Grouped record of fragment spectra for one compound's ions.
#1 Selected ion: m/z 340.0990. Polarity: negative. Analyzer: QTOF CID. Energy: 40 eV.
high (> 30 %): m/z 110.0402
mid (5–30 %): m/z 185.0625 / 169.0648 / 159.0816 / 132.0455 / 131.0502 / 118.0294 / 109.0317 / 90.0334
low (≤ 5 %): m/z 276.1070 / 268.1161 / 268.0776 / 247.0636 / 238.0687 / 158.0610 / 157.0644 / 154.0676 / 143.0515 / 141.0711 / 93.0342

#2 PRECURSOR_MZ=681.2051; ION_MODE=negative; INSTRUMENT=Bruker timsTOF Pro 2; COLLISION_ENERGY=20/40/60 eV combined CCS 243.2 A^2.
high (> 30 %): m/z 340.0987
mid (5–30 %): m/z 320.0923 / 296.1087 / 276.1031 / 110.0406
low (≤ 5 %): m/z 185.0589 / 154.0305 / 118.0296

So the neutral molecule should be 341.1063 from 340.0990 as [M-H]-; 341.1062 from 681.2051 as [2M-H]-.
FORMULA: C19H16FNO4
FRAGMENTS: from the [M-H]- precursor, 169.0648 C12H9O-; 159.0816 C11H11O-; 132.0455 C8H6NO-; 110.0402 C6H5FN-; 90.0334 C6H4N-
SMILES: O=C(O)c1ccc(F)c(NC(=O)C2CC23CCOc2ccccc23)c1
